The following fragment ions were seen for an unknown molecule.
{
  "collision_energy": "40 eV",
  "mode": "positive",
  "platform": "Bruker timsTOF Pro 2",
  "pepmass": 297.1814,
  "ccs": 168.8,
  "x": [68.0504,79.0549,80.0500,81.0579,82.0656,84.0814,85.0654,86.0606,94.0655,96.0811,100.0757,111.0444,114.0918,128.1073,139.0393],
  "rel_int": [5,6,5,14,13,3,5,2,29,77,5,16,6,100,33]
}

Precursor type [M+H]+; M(neutral) = 297.1814 - 1.0073 = 296.1741 Da.
There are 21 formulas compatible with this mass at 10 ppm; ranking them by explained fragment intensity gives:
C15H24N2O4 +1.7 ppm, 98%
C13H21FN6O -6.6 ppm, 83%
C13H26F2N2OS +2.5 ppm, 81%
C9H25N6O3P +5.2 ppm, 72%
For C15H24N2O4, m/z 139.0393 corresponds to C7H7O3+; C13H21FN6O offers no such fragment.
On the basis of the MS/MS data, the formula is C15H24N2O4 (+1.7 ppm; 5 rings and double bonds).
Fragment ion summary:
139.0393 C7H7O3+, loss of C8H18N2O
128.1073 C7H14NO+, loss of C8H11NO3
111.0444 C6H7O2+, loss of C9H18N2O2
96.0811 C6H10N+, loss of C9H15NO4
94.0655 C6H8N+, loss of C9H17NO4
Substructure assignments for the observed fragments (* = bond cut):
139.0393 *C(=O)c1ccc(COC)o1
128.1073 *CC1CC(OC)CN1C
111.0444 *c1ccc(COC)o1
96.0811 *CC1CC(*)CN1C
Annotation: C1C(OC)CN(C)C1CN(C)C(=O)c1ccc(COC)o1, C15H24N2O4
